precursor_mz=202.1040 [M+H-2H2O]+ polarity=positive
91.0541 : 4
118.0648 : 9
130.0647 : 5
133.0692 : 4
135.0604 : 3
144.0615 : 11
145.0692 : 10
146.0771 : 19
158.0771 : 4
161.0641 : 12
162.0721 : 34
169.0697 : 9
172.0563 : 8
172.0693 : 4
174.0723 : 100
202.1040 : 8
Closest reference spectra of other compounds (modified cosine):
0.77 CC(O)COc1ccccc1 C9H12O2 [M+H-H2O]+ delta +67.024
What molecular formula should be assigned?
C11H16BNO4
Give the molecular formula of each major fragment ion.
174.0723 C9H9BNO2+, 169.0697 C10H8BNO+, 162.0721 C8H9BNO2+, 161.0641 C8H8BNO2+, 146.0771 C8H9BNO+, 145.0692 C8H8BNO+, 144.0615 C8H7BNO+, 118.0648 C8H8N+
Diagnostic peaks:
91.0541 = benzyl/tropylium
Any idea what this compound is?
Epetraborole
Structure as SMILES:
c12c(OCCCO)cccc1C(CN)OB2O
Instrument:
Orbitrap ID-X
Which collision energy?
NCE 45%
